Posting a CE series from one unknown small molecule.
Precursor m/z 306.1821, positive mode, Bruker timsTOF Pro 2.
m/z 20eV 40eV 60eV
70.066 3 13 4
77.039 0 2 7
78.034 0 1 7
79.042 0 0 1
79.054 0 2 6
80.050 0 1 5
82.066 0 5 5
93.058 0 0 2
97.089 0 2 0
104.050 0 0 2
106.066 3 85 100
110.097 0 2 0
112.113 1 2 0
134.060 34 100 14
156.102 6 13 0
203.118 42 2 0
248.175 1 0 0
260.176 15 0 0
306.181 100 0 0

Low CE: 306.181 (C16H24N3O3+) most intense. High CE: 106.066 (C7H8N+) most intense.
1. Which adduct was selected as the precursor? [M+H]+
2. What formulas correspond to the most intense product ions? 260.176 C15H22N3O+, 203.118 C12H15N2O+, 156.102 C8H14NO2+, 134.060 C8H8NO+, 106.066 C7H8N+, 70.066 C4H8N+
3. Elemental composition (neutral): C16H23N3O3
4. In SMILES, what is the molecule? c1cnccc1CCC(=O)NC1CC(N(CC)CC(=O)O)C1
